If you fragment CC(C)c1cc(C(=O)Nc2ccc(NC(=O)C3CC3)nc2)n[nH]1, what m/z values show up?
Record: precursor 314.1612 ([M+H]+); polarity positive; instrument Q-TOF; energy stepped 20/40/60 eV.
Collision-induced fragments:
over 30%: [137.0715 [C7H9N2O+],314.1622 [C16H20N5O2+]]
5 to 30%: [110.0718 [C5H8N3+],136.0511 [C6H6N3O+],160.0876 [C9H10N3+],178.0984 [C9H12N3O+],187.0623 [C9H7N4O+],229.1092 [C12H13N4O+],246.1356 [C12H16N5O+],296.1512 [C16H18N5O+]]
up to 5%: [93.0454 [C5H5N2+],111.0921 [C6H11N2+],119.0244 [C6H3N2O+],132.0561 [C7H6N3+],159.0663 [C8H7N4+],213.0774 [C11H9N4O+]]
Ion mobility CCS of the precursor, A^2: 184.2
